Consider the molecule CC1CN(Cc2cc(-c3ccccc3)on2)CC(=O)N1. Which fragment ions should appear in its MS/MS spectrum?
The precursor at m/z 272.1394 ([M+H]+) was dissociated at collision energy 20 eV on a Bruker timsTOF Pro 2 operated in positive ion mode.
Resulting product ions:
244.145,1000; 99.092,479; 187.087,336; 127.087,298; 201.103,152; 215.119,143; 272.140,86; 160.076,31; 105.034,27
